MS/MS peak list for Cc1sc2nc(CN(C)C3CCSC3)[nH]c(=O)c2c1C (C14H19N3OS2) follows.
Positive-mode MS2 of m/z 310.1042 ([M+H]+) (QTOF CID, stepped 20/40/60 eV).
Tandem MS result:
310.1045	100	C14H20N3OS2+
224.0855	9	C10H14N3OS+
195.0414	4
193.0435	57	C9H9N2OS+
168.0283	3
166.0327	47
151.0327	4	C7H7N2S+
148.0872	4
138.0379	4
131.0631	10
130.0689	21	C6H12NS+
111.0263	2	C6H7S+
87.0263	88	C4H7S+
85.0107	7	C4H5S+
